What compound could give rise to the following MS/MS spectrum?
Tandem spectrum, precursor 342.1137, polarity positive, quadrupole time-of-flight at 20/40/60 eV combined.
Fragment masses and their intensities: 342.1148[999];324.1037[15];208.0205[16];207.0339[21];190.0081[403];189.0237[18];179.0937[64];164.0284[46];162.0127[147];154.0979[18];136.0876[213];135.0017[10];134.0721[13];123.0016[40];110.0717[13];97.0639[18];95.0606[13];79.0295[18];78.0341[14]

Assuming [M+H]+, what neutral mass results? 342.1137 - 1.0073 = 341.1064 Da.
Mass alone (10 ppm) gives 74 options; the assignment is C15H15N7OS, error +1.6 ppm, RDBE 12.
Candidate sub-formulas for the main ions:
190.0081 C8H4N3OS+, loss of C7H12N4
179.0937 C8H11N4O+, loss of C7H5N3S
164.0284 C7H6N3S+, loss of C8H10N4O
162.0127 C7H4N3S+, loss of C8H12N4O
136.0876 C7H10N3+, loss of C8H6N4OS
123.0016 C5H3N2S+, loss of C10H13N5O
Fragmentation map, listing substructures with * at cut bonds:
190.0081 *C(=O)c1csc(-c2ncccn2)n1
179.0937 *C(=O)NC1CCc2nnc(C)n2C1
164.0284 *c1csc(-c2ncccn2)n1
162.0127 *c1csc(-c2ncccn2)n1
The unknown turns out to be N-{3-methyl-5H,6H,7H,8H-[1,2,4]triazolo[4,3-a]pyridin-6-yl}-2-(pyrimidin-2-yl)-1,3-thiazole-4-carboxamide; its formula is C15H15N7OS and its SMILES is Cc1nnc2n1CC(NC(=O)c1csc(-c3ncccn3)n1)CC2.
